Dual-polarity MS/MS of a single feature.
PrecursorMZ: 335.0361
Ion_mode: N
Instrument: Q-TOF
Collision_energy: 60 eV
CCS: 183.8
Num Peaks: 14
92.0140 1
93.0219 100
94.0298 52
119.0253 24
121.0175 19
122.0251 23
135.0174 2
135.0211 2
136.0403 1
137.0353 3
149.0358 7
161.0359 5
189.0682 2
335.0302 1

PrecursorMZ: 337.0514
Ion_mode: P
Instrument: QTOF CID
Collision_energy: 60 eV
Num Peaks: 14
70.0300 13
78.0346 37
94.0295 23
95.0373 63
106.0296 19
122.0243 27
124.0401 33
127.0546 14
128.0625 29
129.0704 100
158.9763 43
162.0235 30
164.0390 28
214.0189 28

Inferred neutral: 336.0434 from 335.0361 as [M-H]-; 336.0441 from 337.0514 as [M+H]+
- Which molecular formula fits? C16H14Cl2N2O2
- Formula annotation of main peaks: from the [M-H]- precursor, 161.0359 C8H5N2O2-; 149.0358 C7H5N2O2-; 122.0251 C6H4NO2-; 119.0253 C6H3N2O-; 94.0298 C5H4NO-
- Any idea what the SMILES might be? Clc1ccc(C2CCCN2C(=O)c2ccc(O)nc2)cc1Cl
